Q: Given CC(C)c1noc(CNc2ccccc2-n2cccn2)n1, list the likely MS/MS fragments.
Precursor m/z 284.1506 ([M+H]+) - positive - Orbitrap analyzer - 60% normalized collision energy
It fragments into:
• (92.049,10) <C6H6N+>
• (104.049,3) <C7H6N+>
• (118.065,8)
• (119.060,9)
• (128.049,5) <C9H6N+>
• (129.045,5)
• (131.060,16)
• (132.068,100)
• (143.060,16) <C9H7N2+>
• (145.076,68) <C9H9N2+>
• (155.060,41) <C10H7N2+>
• (156.068,4) <C10H8N2+>
• (157.063,3) <C9H7N3+>
• (170.071,5) <C10H8N3+>
• (171.079,7) <C10H9N3+>
• (172.087,35) <C10H10N3+>
